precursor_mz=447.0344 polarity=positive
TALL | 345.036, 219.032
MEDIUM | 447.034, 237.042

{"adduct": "[M+H]+", "formula": "C19H15ClN4O3S2", "fragments": "345.036 C16H13N2O3S2+; 219.032 C11H8ClN2O+", "smiles": "c1c(Cl)cnn1Cc1cccc(C(=O)Nc2nc3ccc(S(C)(=O)=O)cc3s2)c1", "instrument": "Orbitrap ID-X", "collision_energy": "20% (normalized)"}
